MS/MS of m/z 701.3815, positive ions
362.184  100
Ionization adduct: [2M+Na]+
Exact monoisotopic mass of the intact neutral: 339.1947
Based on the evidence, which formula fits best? C20H25N3O2
What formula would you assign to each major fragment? 362.184 C20H25N3NaO2+
Instrument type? Bruker timsTOF Pro 2
CE: 40 eV
Collision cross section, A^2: 262.9
